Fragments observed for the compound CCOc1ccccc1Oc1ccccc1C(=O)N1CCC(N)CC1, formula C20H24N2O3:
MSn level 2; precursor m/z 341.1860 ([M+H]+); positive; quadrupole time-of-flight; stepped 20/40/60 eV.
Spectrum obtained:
s, above 30% of base peak: 241.087 [C15H13O3+],213.056 [C13H9O3+],341.187 [C20H25N2O3+]
m, 5-30%: 185.061 [C12H9O2+],129.071,212.049,184.053 [C12H8O2+],128.063
